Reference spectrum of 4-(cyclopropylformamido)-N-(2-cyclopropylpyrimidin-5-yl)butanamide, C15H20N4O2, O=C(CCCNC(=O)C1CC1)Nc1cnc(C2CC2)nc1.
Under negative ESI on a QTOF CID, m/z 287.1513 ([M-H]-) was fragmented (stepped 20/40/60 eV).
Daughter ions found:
106.0496(2)
107.0570(4)
107.0603(8) (C6H7N2-)
134.0724(100) (C7H8N3-)
135.0803(5)
152.0716(7) (C8H10NO2-)
287.1512(8) (C15H19N4O2-)
Ion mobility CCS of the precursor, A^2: 198.1
